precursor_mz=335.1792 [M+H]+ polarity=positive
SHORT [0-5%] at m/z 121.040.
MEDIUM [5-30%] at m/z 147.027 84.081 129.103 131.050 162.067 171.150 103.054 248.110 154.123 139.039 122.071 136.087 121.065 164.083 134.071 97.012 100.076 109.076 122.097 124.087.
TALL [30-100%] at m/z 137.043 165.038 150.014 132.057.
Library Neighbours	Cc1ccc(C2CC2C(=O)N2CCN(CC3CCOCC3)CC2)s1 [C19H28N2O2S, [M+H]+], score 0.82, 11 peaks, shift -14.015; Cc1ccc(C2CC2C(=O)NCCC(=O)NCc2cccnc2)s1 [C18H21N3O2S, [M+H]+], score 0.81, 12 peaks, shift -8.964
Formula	C18H26N2O2S
Smiles	Cc1ccc(C2CC2C(=O)N2CC(C)C(N3CCOCC3)C2)s1
Instrument	Bruker timsTOF Pro 2
Collision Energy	40 eV
Ccs	178.9
